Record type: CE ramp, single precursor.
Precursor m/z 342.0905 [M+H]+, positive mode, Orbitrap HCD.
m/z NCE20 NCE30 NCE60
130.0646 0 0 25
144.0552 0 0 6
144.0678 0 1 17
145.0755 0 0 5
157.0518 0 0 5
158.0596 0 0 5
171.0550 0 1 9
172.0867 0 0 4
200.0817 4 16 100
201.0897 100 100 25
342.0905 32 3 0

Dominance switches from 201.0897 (C11H11N3O+) to 200.0817 (C11H10N3O+) across the collision energy range.
formula	C17H15N3O3S
smiles	Cn1nc(-c2ccccc2NS(=O)(=O)c2ccccc2)ccc1=O
